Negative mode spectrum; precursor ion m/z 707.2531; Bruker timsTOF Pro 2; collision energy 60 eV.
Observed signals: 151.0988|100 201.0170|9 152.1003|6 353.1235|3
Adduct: [2M-H]-
Formula: C16H17F3N4O2
Groups: amide; benzene ring; piperidine; trifluoromethyl
Smiles: O=C(Cc1ccc(OC(F)(F)F)cc1)N1CCC(c2nnc[nH]2)CC1
